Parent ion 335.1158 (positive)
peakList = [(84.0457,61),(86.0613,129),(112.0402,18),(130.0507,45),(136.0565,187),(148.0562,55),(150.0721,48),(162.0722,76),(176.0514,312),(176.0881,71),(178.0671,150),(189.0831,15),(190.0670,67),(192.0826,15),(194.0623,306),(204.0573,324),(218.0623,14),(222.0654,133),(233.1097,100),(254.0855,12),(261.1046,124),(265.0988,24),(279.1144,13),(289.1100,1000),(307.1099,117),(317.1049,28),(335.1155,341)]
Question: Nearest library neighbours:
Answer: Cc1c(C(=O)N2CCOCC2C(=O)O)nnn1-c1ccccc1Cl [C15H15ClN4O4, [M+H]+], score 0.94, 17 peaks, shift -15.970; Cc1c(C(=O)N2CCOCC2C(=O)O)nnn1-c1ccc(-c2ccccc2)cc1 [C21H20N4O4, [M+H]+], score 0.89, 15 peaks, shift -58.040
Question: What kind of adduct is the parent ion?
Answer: [M+H]+
Question: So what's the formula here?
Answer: C15H15FN4O4
Question: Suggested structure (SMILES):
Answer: Cc1c(C(=O)N2CCOCC2C(=O)O)nnn1-c1ccc(F)cc1
Question: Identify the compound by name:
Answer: 4-[1-(4-fluorophenyl)-5-methyl-1H-1,2,3-triazole-4-carbonyl]morpholine-3-carboxylic acid
Question: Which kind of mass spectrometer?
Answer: Bruker timsTOF Pro 2
Question: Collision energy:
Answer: 20 eV
Question: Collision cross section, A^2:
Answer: 175.6
